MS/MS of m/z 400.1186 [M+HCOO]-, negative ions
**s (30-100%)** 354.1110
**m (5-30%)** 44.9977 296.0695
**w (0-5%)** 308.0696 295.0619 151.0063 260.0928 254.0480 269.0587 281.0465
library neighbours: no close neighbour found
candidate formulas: C15H18F5NO3 (-0.8 ppm), C18H18ClN5O (+1.2 ppm), C16H14FN7O2 (+3.1 ppm); 43 CHNOPSFCl formulas within 5 ppm
formula: C18H18ClN5O
class: Benzenoids > Benzene and substituted derivatives > Aniline and substituted anilines
groups: alcohol, aniline nitrogen, benzene ring, pyridine, pyrimidine, aryl chloride
smiles: OCCCNc1cc(-c2ccnc(Nc3cccc(Cl)c3)n2)ccn1
instrument: Orbitrap ID-X
collision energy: merged NCE 15/20/60
